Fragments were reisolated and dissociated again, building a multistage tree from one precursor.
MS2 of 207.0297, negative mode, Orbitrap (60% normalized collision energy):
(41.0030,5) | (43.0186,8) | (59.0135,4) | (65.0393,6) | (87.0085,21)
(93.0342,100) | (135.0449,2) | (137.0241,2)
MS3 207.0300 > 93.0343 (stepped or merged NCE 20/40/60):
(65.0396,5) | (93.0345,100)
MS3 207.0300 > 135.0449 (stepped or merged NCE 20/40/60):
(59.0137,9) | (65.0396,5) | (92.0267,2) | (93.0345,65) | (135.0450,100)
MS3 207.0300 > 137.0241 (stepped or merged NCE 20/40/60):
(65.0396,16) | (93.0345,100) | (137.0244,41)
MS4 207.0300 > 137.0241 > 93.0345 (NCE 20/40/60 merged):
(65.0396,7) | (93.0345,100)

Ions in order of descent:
C10H7O5- -(C4H2O4)-> C6H5O-
C10H7O5- -(C2O3)-> C8H7O2-
C10H7O5- -(C3H2O2)-> C7H5O3- -(CO2)-> C6H5O-
{"adduct": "[M-H]-", "formula": "C10H8O5", "class": "Phenoxyacetic acid derivatives", "np_class": "Shikimates and Phenylpropanoids; Phenolic acids (C6-C1); Simple phenolic acids", "name": "3-[(1-Carboxyvinyl)oxy]benzoic acid", "smiles": "c1(C(=O)O)cccc(OC(=C)C(=O)O)c1", "main_genus": "Streptomyces"}
